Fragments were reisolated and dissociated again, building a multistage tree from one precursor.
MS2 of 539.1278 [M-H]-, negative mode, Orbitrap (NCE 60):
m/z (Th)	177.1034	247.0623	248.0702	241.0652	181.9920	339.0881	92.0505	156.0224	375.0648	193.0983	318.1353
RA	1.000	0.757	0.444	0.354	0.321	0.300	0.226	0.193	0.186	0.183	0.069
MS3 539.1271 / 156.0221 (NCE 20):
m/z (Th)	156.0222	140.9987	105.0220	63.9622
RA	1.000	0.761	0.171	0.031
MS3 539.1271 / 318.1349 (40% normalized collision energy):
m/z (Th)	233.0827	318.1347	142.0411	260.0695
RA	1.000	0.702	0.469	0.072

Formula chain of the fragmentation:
C25H24ClN6O4S-, minus C18H17N5O3S gives C7H7ClNO-
- Empirical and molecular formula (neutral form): C25H25ClN6O4S
- State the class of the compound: Amino acids, peptides, and analogues
- What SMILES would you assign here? c12ccccc1nc(Nc1cc(OC)ccc1Cl)c(NS(=O)(=O)c1cccc(NC(=O)C(C)(C)N)c1)n2
- Name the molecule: Pilaralisib
